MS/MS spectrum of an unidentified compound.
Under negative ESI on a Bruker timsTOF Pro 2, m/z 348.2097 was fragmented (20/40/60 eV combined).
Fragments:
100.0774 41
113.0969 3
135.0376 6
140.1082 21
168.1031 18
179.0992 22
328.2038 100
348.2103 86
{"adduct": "[M-H]-", "formula": "C19H28FN3O2", "smiles": "CC(C)(C)C(=O)NCCCC(=O)Nc1c(F)cccc1N1CCCC1"}
